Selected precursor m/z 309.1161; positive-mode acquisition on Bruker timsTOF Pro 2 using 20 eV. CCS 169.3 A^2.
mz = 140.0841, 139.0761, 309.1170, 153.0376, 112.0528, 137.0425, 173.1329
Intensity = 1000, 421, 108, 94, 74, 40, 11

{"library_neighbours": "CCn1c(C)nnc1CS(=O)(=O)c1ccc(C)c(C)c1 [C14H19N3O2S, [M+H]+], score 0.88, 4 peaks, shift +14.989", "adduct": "[M+H-H2O]+", "formula": "C16H22O5S", "rdbe": "6", "smiles": "Cc1ccc(S(=O)(=O)C2(C(=O)OCCO)CCCC2)cc1C"}
